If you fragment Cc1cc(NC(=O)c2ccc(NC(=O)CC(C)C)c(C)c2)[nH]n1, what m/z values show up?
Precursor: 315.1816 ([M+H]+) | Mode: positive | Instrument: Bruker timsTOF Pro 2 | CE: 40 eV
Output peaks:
30-100% | 134.061 [C8H8NO+]
5-30% | 106.066 [C7H8N+] / 108.082 [C7H10N+] / 213.114 [C12H13N4+] / 214.107 / 218.119 [C13H16NO2+]
0-5% | 124.052 [C5H6N3O+] / 135.045 / 297.172 [C17H21N4O+]
CCS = 188.4
